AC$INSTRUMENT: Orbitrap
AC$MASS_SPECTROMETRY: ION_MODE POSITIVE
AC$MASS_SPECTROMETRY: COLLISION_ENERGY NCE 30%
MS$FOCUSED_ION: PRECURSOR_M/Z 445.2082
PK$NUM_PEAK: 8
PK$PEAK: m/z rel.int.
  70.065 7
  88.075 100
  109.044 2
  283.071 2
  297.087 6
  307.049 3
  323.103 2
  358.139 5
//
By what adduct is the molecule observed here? [M+H]+. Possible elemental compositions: C22H28N4O6 (+0.1 ppm), C18H32F3N2O5P (+1.9 ppm), C23H26F6N2 (+2.0 ppm); 74 CHNOPSFCl formulas within 5 ppm. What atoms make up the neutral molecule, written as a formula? C22H28N4O6. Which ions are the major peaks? 358.139 C18H20N3O5+, 297.087 C16H13N2O4+, 88.075 C4H10NO+, 70.065 C4H8N+. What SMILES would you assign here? O=C1c2c(O)ccc(O)c2C(=O)c2c(NCCNCCO)ccc(NCCNCCO)c21. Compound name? mitoxantrone.
